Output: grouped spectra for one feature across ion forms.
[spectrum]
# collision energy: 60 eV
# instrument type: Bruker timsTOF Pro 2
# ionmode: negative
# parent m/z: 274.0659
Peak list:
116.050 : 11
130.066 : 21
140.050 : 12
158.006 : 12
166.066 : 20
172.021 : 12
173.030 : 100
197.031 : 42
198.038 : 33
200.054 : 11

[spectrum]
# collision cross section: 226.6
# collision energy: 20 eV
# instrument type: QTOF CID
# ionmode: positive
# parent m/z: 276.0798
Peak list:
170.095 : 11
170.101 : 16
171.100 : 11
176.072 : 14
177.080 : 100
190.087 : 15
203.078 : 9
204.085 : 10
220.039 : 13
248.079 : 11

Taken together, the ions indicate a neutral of 275.0732 from 274.0659 as [M-H]-, 275.0725 from 276.0798 as [M+H]+.
formula: C13H13N3O2S
fragments: from the [M-H]- precursor, 130.066 C9H8N-; 116.050 C8H6N-
smiles: O=C(O)c1cccc2c1CCCN2Cc1cnns1
